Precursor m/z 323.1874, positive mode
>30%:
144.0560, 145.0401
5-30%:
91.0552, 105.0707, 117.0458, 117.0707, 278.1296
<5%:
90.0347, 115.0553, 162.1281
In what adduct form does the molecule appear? [M+H]+
Which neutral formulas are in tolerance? C19H22N4O (+2.4 ppm), C15H28ClFN2O2 (-6.9 ppm), C16H26N4OS (-8.1 ppm), C17H32Cl2O (-9.0 ppm), C12H27N4O4P (+9.7 ppm); 25 CHNOPSFCl formulas within 10 ppm
Deduce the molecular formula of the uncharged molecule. C19H22N4O
Structure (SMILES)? c12[nH]ncc1cccc2C(=O)NC(Cc1ccccc1)CN(C)C
Which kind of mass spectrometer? Bruker timsTOF Pro 2
Energy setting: 40 eV
CCS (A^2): 180.7
